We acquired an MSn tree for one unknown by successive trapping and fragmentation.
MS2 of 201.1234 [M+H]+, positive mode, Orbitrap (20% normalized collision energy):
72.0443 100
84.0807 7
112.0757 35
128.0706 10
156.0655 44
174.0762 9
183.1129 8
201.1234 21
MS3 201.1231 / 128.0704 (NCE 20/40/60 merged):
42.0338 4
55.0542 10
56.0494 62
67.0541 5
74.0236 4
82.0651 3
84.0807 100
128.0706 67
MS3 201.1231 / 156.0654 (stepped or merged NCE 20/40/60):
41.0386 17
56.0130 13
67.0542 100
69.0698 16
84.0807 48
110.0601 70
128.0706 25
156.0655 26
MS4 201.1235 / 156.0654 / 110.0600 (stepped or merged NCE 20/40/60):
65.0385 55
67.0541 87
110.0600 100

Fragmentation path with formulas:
C9H17N2O3+, minus C3H7NO gives C6H10NO2+
C9H17N2O3+, minus C2H7N gives C7H10NO3+, minus CH2O2 gives C6H8NO+
- Which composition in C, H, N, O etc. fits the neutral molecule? C9H16N2O3
- Proposed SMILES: CN(C)C(=O)N1CCC(C(=O)O)CC1
